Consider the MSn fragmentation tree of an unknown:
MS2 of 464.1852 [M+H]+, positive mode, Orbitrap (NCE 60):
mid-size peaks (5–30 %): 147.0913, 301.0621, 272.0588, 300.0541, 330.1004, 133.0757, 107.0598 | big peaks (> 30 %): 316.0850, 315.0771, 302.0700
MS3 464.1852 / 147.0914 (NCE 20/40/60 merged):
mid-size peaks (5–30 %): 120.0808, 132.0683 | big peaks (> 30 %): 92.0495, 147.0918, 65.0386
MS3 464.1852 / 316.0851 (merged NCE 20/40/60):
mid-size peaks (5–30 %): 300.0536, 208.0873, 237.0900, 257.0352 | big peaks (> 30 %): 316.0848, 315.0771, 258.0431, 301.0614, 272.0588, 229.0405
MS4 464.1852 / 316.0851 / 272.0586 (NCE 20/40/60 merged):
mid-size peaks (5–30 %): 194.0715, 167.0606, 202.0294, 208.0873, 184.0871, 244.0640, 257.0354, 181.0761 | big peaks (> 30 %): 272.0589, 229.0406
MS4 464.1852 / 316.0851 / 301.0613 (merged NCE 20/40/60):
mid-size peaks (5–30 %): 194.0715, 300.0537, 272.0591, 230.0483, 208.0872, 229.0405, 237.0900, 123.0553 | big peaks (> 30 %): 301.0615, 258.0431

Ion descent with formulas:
C25H27ClN5O2+, minus C16H16ClN3O2 gives C9H11N2+
C25H27ClN5O2+, minus C9H12N2 gives C16H15ClN3O2+, minus C2H4O gives C14H11ClN3O+
C25H27ClN5O2+, minus C9H12N2 gives C16H15ClN3O2+, minus CH3 gives C15H12ClN3O2+
Q: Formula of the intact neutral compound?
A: C25H26ClN5O2
Q: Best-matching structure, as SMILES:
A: COc1cc(OC)c(-c2cn3ccc(N4CCC(NCc5ccncc5)C4)cc3n2)cc1Cl
